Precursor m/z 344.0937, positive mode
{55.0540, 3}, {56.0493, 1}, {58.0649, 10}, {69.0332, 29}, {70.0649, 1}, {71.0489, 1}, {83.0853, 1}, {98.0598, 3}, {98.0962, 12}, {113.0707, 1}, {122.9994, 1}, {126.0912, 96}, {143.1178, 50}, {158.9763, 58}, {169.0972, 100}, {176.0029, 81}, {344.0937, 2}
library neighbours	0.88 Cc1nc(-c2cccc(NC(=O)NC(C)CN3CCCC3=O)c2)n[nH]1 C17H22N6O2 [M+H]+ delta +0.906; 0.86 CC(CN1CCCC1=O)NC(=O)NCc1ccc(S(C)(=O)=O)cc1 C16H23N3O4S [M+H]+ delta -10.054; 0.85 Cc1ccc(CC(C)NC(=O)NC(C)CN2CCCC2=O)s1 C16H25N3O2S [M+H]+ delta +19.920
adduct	[M+H]+
formula	C15H19Cl2N3O2
precursor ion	C15H20Cl2N3O2+
groups	lactam, urea, benzene ring, aryl chloride
smiles	CC(CN1CCCC1=O)NC(=O)NCc1cccc(Cl)c1Cl
instrument	Orbitrap ID-X
collision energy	NCE 15/20/60 merged
